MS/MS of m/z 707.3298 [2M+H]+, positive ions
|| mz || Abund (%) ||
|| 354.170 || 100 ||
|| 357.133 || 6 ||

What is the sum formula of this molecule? C21H23NO4
Formula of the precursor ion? C42H47N2O8+
Hydrogen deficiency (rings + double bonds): 11
Which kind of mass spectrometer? Bruker timsTOF Pro 2
Collision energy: 20 eV
Collision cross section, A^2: 277.1
